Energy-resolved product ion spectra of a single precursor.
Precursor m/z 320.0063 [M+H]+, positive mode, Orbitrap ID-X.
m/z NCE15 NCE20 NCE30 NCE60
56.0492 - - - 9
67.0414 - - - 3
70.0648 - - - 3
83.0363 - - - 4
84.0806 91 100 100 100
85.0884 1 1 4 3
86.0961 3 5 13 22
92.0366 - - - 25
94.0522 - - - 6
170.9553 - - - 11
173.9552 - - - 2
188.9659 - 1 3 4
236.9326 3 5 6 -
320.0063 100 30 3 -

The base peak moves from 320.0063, C10H15BrN3O2S+, at the lowest energy to 84.0806, C5H10N+, at the highest.
1. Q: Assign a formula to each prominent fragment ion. 170.9553 C5H4BrN2+, 92.0366 C5H4N2+, 86.0961 C5H12N+, 84.0806 C5H10N+
2. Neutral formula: C10H14BrN3O2S
3. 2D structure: Nc1ncc(Br)cc1S(=O)(=O)N1CCCCC1
